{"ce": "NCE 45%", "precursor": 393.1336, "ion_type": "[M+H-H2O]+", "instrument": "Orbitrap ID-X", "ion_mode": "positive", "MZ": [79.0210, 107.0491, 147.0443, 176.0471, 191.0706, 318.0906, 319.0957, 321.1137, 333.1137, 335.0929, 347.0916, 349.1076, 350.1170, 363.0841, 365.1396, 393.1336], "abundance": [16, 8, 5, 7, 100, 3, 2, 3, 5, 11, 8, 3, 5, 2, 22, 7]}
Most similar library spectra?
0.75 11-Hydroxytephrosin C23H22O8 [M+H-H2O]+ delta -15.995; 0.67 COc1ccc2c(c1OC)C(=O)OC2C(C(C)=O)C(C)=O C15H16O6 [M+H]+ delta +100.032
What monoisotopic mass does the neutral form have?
410.1366
Formulas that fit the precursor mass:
C23H22O7 (+0.8 ppm), C12H26F3N4O4PS (+1.1 ppm), C22H17F3N4O (+3.5 ppm), C15H27Cl2F3N2O3 (+4.4 ppm), C16H19FN6O6 (+4.6 ppm); 100 CHNOPSFCl formulas within 5 ppm
Identify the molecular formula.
C23H22O7
Note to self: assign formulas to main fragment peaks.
365.1396 C22H21O5+, 335.0929 C20H15O5+, 191.0706 C11H11O3+
Chemical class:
Rotenoids
Classification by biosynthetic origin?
Shikimates and Phenylpropanoids > Isoflavonoids > Rotenoids
What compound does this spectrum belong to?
Sarcolobine
Propose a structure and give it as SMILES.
COc1cc2c(cc1OC)C1(O)C(=O)c3ccc4c(c3OC1CO2)C1C(O4)C1(C)C
